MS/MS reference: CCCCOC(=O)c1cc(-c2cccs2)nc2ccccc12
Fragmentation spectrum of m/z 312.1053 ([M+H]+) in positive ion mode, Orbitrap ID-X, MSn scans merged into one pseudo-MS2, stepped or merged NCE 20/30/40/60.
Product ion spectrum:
• 116.0493 (141)
• 128.0492 (229) = C9H6N+
• 146.0597 (62) = C9H8NO+
• 162.0547 (46)
• 212.0526 (55) = C13H10NS+
• 228.0476 (76) = C13H10NOS+
• 256.0426 (1000) = C14H10NO2S+
• 312.1053 (480) = C18H18NO2S+
